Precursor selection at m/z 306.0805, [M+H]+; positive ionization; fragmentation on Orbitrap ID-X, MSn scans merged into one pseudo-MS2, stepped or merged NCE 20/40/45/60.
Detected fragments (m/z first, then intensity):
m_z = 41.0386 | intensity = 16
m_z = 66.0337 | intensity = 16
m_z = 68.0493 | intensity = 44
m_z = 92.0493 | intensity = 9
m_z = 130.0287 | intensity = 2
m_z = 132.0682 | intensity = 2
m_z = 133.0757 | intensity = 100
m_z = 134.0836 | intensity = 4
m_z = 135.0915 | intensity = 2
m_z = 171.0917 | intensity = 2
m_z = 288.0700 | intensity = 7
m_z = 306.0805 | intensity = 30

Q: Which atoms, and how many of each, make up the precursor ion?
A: C15H14ClFN3O+
Q: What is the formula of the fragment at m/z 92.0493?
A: C6H6N+
Q: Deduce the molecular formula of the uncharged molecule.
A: C15H13ClFN3O
Q: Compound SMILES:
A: Cc1cc(C(=O)Nc2ccc(F)cc2Cl)nc(C2CC2)n1
